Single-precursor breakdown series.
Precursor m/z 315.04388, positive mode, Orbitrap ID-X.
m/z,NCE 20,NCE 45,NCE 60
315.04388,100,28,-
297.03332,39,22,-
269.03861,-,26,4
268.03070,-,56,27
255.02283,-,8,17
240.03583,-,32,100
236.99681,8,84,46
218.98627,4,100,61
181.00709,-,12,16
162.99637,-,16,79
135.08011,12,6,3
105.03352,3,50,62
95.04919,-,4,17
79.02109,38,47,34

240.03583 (C13H8N2OS+) becomes the base peak at high energy, while 315.04388 (C15H11N2O4S+) holds that role at low energy.
Identify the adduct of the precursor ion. [M+H]+. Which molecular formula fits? C15H10N2O4S. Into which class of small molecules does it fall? Carbonyl compounds. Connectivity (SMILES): Nc1c(C(=O)c2ccccc2)sc2[nH]c(=O)c(C(=O)O)cc12.
